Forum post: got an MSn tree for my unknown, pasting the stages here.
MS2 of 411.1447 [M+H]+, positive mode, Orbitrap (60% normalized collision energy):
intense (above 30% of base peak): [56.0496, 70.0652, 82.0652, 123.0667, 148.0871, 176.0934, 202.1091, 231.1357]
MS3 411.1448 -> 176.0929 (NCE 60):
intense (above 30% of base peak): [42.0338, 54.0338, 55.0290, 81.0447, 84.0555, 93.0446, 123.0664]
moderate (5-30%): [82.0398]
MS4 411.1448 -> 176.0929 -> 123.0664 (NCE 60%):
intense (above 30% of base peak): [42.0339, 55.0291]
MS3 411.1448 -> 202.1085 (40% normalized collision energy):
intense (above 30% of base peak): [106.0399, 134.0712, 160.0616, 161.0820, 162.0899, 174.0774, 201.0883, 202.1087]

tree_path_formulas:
C19H20ClN8O+ -(C11H10ClN3O)-> C8H10N5+ -(C3H3N)-> C5H7N4+
C19H20ClN8O+ -(C9H8ClN3O)-> C10H12N5+
Assigned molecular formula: C19H19ClN8O. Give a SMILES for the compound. Cc1nc2cncc(N3CCN(Cc4nc5ccc(Cl)cc5c(=O)[nH]4)CC3)n2n1.
